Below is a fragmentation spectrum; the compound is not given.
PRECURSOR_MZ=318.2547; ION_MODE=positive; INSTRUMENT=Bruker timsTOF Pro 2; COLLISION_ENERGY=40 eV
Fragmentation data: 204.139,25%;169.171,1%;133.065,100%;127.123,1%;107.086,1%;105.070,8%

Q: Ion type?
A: [M+H]+
Q: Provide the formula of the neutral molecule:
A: C19H31N3O
Q: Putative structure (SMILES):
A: CCN1CCN(CC(C)CNC(=O)c2ccc(C)c(C)c2)CC1
Q: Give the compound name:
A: N-{2-[(4-ethylpiperazin-1-yl)methyl]propyl}-3,4-dimethylbenzamide
